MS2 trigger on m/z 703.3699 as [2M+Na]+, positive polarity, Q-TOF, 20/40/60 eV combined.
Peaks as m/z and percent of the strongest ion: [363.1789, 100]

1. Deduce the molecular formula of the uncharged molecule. C19H24N4O2
2. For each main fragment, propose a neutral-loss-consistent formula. 363.1789 C19H24N4NaO2+
